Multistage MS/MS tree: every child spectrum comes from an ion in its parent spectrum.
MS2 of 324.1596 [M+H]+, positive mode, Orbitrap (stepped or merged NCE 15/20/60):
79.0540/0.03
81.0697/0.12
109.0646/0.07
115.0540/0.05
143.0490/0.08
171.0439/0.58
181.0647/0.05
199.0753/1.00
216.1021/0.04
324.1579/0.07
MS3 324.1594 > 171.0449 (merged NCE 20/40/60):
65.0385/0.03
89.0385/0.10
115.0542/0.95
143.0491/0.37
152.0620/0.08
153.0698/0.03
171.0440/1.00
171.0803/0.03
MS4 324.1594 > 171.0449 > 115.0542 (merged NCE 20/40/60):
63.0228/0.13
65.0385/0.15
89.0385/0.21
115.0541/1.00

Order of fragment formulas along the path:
C20H22NO3+ -(C9H15NO)-> C11H7O2+ -(C2O2)-> C9H7+
Question: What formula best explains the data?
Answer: C20H21NO3
Question: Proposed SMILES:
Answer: CCOc1ccc2ccccc2c1C(=O)NC(C)Cc1ccoc1
